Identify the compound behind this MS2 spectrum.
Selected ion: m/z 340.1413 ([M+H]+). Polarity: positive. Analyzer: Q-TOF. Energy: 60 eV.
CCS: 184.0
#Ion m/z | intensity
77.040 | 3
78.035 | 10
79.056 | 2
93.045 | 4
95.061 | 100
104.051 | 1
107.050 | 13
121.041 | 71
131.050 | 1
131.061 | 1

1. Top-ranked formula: C17H17N5O3
2. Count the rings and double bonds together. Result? 12
3. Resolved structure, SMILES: COc1ccccc1C(NC(=O)Nc1ccncc1)c1noc(C)n1
